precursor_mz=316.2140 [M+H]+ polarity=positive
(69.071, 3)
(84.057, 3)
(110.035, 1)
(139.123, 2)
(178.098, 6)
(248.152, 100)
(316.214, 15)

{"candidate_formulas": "C14H26FN5O2 (-1.0 ppm), C9H27ClFN9 (+1.7 ppm), C17H25N5O (+2.6 ppm), C17H33NS2 (+4.1 ppm), C14H29N5OS (-8.1 ppm); 10 CHNOPSFCl formulas within 10 ppm", "formula": "C17H25N5O", "precursor_ion": "C17H26N5O+", "groups": "nitrile; urea; pyrazole", "smiles": "CC(C1CC1)n1cc(NC(=O)NCC2CCC(C#N)CC2)cn1", "instrument": "Bruker timsTOF Pro 2", "collision_energy": "20 eV", "ccs": "191.2"}
